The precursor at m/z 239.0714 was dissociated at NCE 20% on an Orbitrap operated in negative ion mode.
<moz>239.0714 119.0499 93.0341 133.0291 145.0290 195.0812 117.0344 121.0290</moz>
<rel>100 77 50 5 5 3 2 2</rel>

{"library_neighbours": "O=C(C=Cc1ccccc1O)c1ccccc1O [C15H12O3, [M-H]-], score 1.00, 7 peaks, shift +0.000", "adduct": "[M-H]-", "formula": "C15H12O3", "fragments": "133.0291 C8H5O2-; 119.0499 C8H7O-; 93.0341 C6H5O-", "name": "2-hydroxyflavanone", "smiles": "O=C1CC(O)(c2ccccc2)Oc2ccccc21"}
